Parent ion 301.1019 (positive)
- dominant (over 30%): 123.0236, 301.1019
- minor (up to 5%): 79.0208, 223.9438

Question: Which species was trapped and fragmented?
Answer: [M+H]+
Question: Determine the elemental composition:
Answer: C13H17FN2O3S
Question: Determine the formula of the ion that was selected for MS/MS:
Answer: C13H18FN2O3S+
Question: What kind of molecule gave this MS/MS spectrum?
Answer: Benzenoids > Benzene and substituted derivatives > Benzoic acids and derivatives
Question: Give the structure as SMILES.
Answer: CS(=O)(=O)N1CCCN(C(=O)c2ccccc2F)CC1
Question: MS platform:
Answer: Orbitrap ID-X
Question: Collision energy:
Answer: NCE 20%
